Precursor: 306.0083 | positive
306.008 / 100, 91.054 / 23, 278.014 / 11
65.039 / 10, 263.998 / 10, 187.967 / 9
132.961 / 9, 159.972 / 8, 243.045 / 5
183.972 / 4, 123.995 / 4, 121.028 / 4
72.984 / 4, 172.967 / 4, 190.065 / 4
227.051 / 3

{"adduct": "[M+H]+", "formula": "C15H9Cl2NO2", "groups": "aniline nitrogen; benzene ring; aryl chloride", "smiles": "c1(=O)cc(Nc2cc(Cl)cc(Cl)c2)c2ccccc2o1", "instrument": "Orbitrap ID-X, MSn scans merged into one pseudo-MS2", "collision_energy": "merged NCE 20/40/60"}
